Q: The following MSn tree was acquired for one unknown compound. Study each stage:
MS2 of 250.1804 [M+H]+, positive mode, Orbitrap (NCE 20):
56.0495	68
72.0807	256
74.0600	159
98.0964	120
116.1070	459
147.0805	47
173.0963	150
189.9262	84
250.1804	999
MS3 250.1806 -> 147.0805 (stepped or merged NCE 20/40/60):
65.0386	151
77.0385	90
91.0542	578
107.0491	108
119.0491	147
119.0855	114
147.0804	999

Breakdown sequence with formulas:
C15H24NO2+ -(C5H13NO)-> C10H11O+
Q: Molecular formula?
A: C15H23NO2
Q: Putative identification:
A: Alprenolol
Q: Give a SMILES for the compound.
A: C=CCc1ccccc1OCC(O)CNC(C)C
